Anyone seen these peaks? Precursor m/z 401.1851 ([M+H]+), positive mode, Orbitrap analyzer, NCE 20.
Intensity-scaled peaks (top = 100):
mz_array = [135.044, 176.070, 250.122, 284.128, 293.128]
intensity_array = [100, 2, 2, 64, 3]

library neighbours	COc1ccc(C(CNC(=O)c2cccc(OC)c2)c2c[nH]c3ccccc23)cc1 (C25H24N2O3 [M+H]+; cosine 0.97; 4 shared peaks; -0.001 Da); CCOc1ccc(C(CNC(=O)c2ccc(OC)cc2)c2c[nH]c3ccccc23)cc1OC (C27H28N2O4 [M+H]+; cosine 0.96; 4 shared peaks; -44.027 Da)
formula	C25H24N2O3
smiles	COc1ccc(C(CNC(=O)c2ccccc2OC)c2c[nH]c3ccccc23)cc1
